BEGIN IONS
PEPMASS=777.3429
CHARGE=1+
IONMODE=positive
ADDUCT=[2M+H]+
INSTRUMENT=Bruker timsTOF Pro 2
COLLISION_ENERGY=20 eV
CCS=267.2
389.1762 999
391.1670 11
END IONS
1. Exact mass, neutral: 388.1681
2. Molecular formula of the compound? C18H24N6O2S
